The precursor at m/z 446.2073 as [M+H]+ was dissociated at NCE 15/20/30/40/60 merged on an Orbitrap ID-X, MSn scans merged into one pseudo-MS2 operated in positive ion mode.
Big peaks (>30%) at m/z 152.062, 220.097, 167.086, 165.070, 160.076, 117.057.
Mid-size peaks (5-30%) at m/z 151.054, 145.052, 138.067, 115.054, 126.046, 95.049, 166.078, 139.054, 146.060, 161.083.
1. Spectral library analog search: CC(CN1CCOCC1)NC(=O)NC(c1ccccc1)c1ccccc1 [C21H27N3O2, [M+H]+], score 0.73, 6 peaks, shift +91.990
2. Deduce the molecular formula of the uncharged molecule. C26H27N3O4
3. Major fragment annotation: 220.097 C12H14NO3+, 167.086 C13H11+, 165.070 C13H9+
4. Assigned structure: c1ccc(C(NC(=O)NC2CC(=O)N(c3ccc(OC)c(OC)c3)C2)c2ccccc2)cc1
